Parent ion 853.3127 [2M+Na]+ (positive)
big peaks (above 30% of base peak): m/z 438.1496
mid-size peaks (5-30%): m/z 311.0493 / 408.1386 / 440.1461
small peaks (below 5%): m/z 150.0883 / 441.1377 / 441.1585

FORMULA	C18H29N3O4S2
PRECURSOR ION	C36H58N6NaO8S4+
RDBE	6
SMILES	CCN(CC)S(=O)(=O)c1ccc(CCNC(=O)N2CCC3(CCO3)CC2)s1
NAME	N-{2-[5-(diethylsulfamoyl)thiophen-2-yl]ethyl}-1-oxa-7-azaspiro[3.5]nonane-7-carboxamide
INSTRUMENT	Bruker timsTOF Pro 2
COLLISION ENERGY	60 eV
CCS	275.4
